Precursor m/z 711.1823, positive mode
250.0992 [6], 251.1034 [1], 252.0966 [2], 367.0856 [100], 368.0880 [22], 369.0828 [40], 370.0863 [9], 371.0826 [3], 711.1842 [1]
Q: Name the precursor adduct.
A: [2M+Na]+
Q: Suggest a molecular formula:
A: C15H21ClN2O3S
Q: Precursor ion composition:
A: C30H42Cl2N4NaO6S2+
Q: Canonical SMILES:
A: CNS(=O)(=O)CC1CCCN1C(=O)c1cc(C)c(C)cc1Cl
Q: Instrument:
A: Bruker timsTOF Pro 2
Q: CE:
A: 20/40/60 eV combined
Q: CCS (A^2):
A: 255.1
